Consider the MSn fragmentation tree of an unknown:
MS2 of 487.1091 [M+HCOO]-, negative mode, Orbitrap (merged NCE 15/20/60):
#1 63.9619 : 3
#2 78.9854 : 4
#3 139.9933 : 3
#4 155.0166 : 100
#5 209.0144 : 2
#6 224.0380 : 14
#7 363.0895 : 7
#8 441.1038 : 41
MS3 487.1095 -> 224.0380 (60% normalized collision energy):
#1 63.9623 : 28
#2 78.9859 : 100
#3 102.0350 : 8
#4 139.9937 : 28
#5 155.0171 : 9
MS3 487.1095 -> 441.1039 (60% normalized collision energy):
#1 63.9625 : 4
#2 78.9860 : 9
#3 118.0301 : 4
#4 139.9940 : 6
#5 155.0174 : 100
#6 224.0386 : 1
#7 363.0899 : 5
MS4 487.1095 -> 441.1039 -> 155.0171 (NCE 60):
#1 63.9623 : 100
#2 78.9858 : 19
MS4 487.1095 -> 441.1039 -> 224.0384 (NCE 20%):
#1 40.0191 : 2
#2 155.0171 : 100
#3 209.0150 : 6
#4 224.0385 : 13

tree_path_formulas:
C22H20FN4O6S- -(C12H10FN3O3)-> C10H10NO3S-
C22H20FN4O6S- -(CH2O2)-> C21H18FN4O4S- -(C14H11FN4O2)-> C7H7O2S-
C22H20FN4O6S- -(CH2O2)-> C21H18FN4O4S- -(C11H8FN3O)-> C10H10NO3S-
{"formula": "C21H19FN4O4S", "smiles": "CC1(c2ccc(S(C)(=O)=O)cc2)NC(=O)N(Cc2ccn(-c3ccccc3F)n2)C1=O"}
